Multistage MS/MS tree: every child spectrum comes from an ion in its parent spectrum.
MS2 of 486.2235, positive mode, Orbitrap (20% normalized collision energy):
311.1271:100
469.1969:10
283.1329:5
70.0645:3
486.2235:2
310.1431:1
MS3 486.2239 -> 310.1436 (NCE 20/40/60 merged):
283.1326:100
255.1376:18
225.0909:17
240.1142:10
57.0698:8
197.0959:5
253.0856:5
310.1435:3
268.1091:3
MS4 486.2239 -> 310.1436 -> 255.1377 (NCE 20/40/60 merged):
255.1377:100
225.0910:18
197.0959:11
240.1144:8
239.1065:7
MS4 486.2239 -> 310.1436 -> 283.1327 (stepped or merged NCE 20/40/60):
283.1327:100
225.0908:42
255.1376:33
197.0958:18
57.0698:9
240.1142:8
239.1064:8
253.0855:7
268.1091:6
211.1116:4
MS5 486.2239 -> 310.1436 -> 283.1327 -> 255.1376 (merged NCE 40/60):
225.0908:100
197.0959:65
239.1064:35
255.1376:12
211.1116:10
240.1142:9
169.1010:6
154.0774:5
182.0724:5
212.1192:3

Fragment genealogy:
C25H32N3O7+ -(C6H12N2O4)-> C19H20NO3+ -(C2HNO)-> C17H19O2+
C25H32N3O7+ -(C6H12N2O4)-> C19H20NO3+ -(CHN)-> C18H19O3+ -(CO)-> C17H19O2+
Identify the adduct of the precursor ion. [M+H]+. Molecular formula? C25H31N3O7. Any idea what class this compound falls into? Phenylpropanoids and polyketides > Coumarins and derivatives. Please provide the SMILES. Cc1c(CC(=O)NC(CCCNC(N)=O)C(=O)O)c(=O)oc2c(C)c3occ(C(C)(C)C)c3cc12. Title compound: EiM07-29236.
